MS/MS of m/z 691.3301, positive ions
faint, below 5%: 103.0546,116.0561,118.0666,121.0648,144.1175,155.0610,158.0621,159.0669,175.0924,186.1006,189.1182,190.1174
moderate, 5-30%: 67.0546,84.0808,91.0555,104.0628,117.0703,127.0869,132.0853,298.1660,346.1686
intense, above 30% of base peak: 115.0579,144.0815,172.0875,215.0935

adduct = [2M+H]+
formula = C17H23N5OS
rdbe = 9
smiles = CSC1(CNC(=O)NC(C)c2ccc(-n3ccnn3)cc2)CCC1
instrument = Bruker timsTOF Pro 2
collision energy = 60 eV
ccs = 263.5
